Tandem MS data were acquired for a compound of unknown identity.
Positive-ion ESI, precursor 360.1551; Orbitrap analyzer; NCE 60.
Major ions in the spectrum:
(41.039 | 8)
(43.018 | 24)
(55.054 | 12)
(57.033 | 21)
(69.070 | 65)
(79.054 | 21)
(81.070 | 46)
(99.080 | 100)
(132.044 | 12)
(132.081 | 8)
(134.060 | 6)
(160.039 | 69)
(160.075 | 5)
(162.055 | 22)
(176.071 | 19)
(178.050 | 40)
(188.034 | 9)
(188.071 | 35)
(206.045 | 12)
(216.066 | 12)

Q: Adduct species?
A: [M+H]+
Q: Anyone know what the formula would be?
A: C18H21N3O5
Q: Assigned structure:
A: C1CC(COC(=O)c2nnn(-c3ccc4c(c3)OCCO4)c2C)CCO1
